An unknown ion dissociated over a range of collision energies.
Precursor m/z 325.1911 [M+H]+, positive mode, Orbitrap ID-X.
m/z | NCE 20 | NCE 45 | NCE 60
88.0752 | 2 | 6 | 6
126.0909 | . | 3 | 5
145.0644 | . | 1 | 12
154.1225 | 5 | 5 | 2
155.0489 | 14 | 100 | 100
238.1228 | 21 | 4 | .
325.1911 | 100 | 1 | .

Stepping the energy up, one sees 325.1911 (C20H25N2O2+) lose its lead to 155.0489 (C11H7O+).
Question: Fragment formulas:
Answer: 238.1228 C16H16NO+, 155.0489 C11H7O+
Question: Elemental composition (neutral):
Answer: C20H24N2O2
Question: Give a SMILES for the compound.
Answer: C(=O)(NCC1(N2CCOCC2)CCC1)c1cccc2ccccc12
